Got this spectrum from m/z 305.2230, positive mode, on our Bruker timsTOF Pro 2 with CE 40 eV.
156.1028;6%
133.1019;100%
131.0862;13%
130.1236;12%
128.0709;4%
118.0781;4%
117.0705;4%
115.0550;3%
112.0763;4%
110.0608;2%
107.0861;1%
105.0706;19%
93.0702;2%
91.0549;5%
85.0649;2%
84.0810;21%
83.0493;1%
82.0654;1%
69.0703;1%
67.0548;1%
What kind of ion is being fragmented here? [M+H]+
Exact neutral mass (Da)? 304.2151
Which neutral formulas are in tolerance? C11H28N8S (-0.1 ppm), C15H29FN2O3 (-1.6 ppm), C18H28N2O2 (+2.1 ppm), C15H32N2O2S (-9.0 ppm); 9 CHNOPSFCl formulas within 10 ppm
Elemental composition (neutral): C18H28N2O2
What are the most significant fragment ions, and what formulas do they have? 133.1019 C10H13+; 131.0862 C10H11+; 130.1236 C7H16NO+; 105.0706 C8H9+; 84.0810 C5H10N+
Which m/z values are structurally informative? 91.0549 = benzyl/tropylium
How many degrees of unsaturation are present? 6
Which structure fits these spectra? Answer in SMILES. C(OCC)C1CCN(C(=O)NC(C)c2cc(C)ccc2C)C1
